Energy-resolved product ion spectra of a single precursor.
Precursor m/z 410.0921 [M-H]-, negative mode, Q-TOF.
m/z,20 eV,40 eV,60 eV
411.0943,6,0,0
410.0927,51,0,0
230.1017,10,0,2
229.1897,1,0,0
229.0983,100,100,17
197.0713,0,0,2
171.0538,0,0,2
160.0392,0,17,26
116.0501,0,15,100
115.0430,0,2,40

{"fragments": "160.0392 C9H6NO2-; 116.0501 C8H6N-; 115.0430 C8H5N-", "formula": "C21H18ClN3O4", "smiles": "O=C(Nc1cccc(C(=O)N2CCOCC2)c1)c1cc(-c2cccc(Cl)c2)no1"}
